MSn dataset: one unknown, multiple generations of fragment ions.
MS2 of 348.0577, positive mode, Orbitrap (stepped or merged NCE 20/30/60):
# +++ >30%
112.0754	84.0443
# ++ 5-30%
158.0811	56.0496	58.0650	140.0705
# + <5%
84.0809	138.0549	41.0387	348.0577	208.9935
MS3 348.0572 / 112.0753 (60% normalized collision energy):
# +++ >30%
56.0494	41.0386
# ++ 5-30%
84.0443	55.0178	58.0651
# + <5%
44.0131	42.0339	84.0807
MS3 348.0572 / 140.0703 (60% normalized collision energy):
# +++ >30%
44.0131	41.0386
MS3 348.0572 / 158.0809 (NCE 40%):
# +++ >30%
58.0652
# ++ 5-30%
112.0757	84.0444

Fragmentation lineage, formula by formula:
C16H15ClN3O2S+, minus C10H5ClN2OS gives C6H10NO+
Anyone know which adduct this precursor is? [M+H]+. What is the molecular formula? C16H14ClN3O2S. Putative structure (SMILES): CCN1CC(c2nc(-c3sc4ccccc4c3Cl)no2)CC1=O.
